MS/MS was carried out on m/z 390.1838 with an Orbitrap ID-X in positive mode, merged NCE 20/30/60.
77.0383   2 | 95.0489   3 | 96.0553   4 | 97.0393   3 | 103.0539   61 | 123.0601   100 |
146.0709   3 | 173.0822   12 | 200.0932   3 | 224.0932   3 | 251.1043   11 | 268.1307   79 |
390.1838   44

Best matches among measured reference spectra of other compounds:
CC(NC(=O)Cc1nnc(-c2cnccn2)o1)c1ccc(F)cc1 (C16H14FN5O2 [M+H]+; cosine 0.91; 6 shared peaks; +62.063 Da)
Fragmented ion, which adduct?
[M+H]+
Elemental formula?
C21H20FN7
Parent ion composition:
C21H21FN7+
Motif-indicating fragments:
77.0383 = phenyl
Name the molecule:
ilginatinib
Connectivity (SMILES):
CC(Nc1cc(-c2cnn(C)c2)cc(Nc2cnccn2)n1)c1ccc(F)cc1
